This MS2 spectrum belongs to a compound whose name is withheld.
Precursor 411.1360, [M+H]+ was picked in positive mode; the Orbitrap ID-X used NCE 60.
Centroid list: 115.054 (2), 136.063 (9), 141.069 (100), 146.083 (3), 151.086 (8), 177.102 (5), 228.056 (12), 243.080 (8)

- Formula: C22H22N2O4S
- Predicted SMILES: O=C(Cc1cccc2ccccc12)Nc1cc(N2CCCS2(=O)=O)ccc1OC
